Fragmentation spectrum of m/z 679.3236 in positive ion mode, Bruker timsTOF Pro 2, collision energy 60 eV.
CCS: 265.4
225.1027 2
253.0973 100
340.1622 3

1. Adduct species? [2M+H]+
2. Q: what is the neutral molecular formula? C19H21N3O3
3. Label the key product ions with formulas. 253.0973 C15H13N2O2+
4. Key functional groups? amide; benzene ring; pyridine; morpholine
5. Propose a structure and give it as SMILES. c1(C(=O)Nc2cc(C(=O)N3CCOCC3)ccc2C)cncc(C)c1
6. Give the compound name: 5-methyl-N-[2-methyl-5-(morpholine-4-carbonyl)phenyl]pyridine-3-carboxamide
